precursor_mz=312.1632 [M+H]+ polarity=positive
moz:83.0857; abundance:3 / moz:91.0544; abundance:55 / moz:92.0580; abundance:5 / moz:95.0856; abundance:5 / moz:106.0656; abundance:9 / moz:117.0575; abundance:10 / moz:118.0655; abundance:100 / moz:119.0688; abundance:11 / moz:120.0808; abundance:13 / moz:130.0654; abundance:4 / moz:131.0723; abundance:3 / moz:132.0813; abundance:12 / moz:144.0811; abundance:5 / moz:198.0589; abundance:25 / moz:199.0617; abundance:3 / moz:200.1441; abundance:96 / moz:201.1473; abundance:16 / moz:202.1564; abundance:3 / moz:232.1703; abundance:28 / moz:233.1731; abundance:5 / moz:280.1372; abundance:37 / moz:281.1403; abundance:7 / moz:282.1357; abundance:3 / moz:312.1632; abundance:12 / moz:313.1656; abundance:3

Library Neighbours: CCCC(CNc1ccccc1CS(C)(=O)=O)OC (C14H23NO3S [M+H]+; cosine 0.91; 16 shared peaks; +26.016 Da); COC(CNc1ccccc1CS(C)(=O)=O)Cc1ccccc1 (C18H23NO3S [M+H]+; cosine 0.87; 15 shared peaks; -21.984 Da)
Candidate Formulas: C16H25NO3S (+1.3 ppm), C14H27F2NS2 (+2.0 ppm), C17H18FN5 (+4.2 ppm), C14H24F3NOS (+9.2 ppm); 25 CHNOPSFCl formulas within 10 ppm
Formula: C16H25NO3S
Diagnostic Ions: 91.0544 = benzyl/tropylium
Smiles: COC(CNc1ccccc1CS(C)(=O)=O)C1CCCC1
Instrument: Bruker timsTOF Pro 2
Collision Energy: stepped 20/40/60 eV
Ccs: 173.3
